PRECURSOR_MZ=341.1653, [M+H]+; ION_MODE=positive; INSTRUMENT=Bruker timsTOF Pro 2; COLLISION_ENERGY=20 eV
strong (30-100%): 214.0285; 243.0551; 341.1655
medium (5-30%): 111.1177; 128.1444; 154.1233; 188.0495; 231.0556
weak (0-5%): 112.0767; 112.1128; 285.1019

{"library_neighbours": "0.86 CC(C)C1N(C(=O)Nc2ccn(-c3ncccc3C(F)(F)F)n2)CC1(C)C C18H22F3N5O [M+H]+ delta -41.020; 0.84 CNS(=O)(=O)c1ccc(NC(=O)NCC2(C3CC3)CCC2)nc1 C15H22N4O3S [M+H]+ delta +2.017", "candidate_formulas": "C15H24N4O3S (+3.3 ppm), C17H22F2N2O3 (-5.4 ppm), C9H25N8O2PS (+6.3 ppm), C14H28O7S (+7.2 ppm), C14H23F3N2O4 (-8.7 ppm); 44 CHNOPSFCl formulas within 10 ppm", "formula": "C15H24N4O3S", "precursor_ion": "C15H25N4O3S+", "fragments": "243.0551 C8H11N4O3S+, 154.1233 C9H16NO+, 128.1444 C8H18N+, 112.1128 C7H14N+, 111.1177 C8H15+", "smiles": "CNS(=O)(=O)c1ccc(NC(=O)N2CC(C)(C)C2C(C)C)nc1"}
